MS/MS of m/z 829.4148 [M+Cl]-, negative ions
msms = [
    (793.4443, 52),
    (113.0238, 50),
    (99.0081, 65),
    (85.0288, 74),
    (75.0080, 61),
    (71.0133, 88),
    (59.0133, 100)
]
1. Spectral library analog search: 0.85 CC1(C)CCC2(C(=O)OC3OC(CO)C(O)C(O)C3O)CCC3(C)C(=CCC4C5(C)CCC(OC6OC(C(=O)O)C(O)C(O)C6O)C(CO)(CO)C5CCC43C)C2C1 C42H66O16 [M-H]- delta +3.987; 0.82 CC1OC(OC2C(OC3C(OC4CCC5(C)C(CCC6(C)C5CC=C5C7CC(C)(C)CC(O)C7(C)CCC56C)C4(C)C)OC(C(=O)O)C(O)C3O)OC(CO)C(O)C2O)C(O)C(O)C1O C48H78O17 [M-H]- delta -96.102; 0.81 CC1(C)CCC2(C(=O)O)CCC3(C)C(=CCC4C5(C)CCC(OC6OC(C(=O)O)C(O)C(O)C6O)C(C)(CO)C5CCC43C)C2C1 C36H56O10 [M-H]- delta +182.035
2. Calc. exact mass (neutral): 794.4453
3. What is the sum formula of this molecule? C42H66O14
4. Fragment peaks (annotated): 99.0081 C4H3O3-, 71.0133 C3H3O2-, 59.0133 C2H3O2-
5. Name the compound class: Lipids and lipid-like molecules / Prenol lipids
6. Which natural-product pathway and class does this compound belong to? Terpenoids / Triterpenoids / Oleanane triterpenoids
7. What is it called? Zingibroside R1
8. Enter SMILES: O(C1OC(C(=O)O)C(O)C(O)C1OC1OC(CO)C(O)C(O)C1O)C1CCC2(C)C(CCC3(C)C2CC=C2C4CC(C)(C)CCC4(C(=O)O)CCC23C)C1(C)C
9. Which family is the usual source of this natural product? Araliaceae
10. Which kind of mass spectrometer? Orbitrap ID-X
11. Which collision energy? merged NCE 15/20/60
